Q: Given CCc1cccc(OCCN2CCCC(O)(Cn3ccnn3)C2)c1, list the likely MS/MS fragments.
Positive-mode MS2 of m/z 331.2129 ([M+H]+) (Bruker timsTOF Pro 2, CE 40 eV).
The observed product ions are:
	246.186 | 93
	244.170 | 100
	140.108 | 66
	124.113 | 82
	123.105 | 60
	122.097 | 53
	110.097 | 79
	95.073 | 71
CCS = 180.0
